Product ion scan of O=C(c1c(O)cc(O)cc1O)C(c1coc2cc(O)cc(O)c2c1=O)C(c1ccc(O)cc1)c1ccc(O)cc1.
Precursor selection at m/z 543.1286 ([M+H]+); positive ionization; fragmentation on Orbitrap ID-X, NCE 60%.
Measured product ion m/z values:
153.0697=0.039;171.0806=0.032;181.0650=0.148;191.0339=0.081;199.0755=1.000;209.0448=0.028
